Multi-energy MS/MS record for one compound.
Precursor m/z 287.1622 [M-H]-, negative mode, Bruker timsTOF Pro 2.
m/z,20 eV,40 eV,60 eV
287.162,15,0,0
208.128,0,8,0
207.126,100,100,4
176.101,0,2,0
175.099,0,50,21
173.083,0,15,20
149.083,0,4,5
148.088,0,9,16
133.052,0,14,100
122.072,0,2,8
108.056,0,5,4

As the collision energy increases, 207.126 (C10H15N4O-) gives way to 133.052 (C6H5N4-) as the dominant ion.
1. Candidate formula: C14H20N6O
2. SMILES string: COC1CC(c2nc(C3CC3)n[nH]2)N(Cc2ccn[nH]2)C1
